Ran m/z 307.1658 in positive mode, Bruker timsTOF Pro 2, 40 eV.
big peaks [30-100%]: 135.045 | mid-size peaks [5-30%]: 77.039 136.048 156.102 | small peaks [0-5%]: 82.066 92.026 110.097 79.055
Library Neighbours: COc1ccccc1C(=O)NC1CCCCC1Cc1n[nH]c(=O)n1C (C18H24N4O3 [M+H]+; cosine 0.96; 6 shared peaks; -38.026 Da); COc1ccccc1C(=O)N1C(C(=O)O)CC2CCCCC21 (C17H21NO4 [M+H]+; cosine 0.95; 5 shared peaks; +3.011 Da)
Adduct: [M+H]+
Formula: C16H22N2O4
Precursor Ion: C16H23N2O4+
Rdbe: 7
Smiles: CCN(CC(=O)O)C1CC(NC(=O)c2ccccc2OC)C1
